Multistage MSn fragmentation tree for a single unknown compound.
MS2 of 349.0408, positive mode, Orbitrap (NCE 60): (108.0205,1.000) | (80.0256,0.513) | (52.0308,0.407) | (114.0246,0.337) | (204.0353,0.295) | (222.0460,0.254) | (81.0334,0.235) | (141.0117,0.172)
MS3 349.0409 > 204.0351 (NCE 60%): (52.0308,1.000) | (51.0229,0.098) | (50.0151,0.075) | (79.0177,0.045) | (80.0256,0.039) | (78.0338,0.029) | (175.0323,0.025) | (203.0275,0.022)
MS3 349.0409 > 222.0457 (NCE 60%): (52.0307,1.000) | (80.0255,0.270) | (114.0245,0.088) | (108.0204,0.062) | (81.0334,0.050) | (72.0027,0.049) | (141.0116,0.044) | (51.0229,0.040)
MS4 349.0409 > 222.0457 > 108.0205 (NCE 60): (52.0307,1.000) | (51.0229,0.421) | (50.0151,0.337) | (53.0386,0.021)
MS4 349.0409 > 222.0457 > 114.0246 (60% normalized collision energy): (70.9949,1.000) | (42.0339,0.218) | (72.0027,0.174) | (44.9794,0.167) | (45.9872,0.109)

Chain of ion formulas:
C16H14ClN2O3S+ -(C6H6ClO2)-> C10H8N2OS+
C16H14ClN2O3S+ -(C6H4ClO)-> C10H10N2O2S+ -(C4H6N2S)-> C6H4O2+
C16H14ClN2O3S+ -(C6H4ClO)-> C10H10N2O2S+ -(C6H4O2)-> C4H6N2S+
Which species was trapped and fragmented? [M+H]+
Molecular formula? C16H13ClN2O3S
Putative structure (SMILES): Cc1cnc(NC(=O)c2ccc(COc3ccccc3Cl)o2)s1
